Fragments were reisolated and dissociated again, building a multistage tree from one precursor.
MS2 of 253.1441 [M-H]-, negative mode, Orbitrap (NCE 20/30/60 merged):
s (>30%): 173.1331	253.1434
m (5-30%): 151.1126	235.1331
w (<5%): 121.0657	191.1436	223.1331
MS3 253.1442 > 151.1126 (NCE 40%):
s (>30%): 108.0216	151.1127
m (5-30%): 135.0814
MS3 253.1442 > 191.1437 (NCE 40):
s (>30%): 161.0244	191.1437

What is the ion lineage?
C14H21O4- -(C4H6O3)-> C10H15O-
C14H21O4- -(CH2O3)-> C13H19O-
Formula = C14H22O4
Name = Gliocladic acid
Smiles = CC(C)C1CCC(CO)=CC1C=C(CO)C(=O)O
